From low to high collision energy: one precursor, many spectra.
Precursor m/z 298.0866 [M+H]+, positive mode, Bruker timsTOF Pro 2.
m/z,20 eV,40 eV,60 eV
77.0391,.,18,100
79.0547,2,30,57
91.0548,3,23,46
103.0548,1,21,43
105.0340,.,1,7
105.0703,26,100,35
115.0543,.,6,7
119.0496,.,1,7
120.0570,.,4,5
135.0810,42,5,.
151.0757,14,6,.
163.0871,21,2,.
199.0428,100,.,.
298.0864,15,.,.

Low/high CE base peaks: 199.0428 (C9H11O3S+) / 77.0391 (C6H5+).
Which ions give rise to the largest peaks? 199.0428 C9H11O3S+; 135.0810 C9H11O+; 105.0703 C8H9+; 103.0548 C8H7+; 91.0548 C7H7+; 77.0391 C6H5+
Elemental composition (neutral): C12H15N3O4S
Proposed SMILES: COc1c(C)cc(S(=O)(=O)Nc2nnc(C)o2)cc1C
